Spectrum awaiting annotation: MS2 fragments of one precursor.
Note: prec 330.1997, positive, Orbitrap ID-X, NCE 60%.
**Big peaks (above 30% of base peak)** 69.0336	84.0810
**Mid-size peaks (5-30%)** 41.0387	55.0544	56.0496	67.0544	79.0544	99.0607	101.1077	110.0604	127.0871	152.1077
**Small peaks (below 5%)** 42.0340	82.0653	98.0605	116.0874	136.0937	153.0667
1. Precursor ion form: [M+H]+
2. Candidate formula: C16H25F2N3O2
3. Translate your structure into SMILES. O=C(NC1CCN(C(=O)C2CC2)CC1)NC1CCC(F)(F)CC1
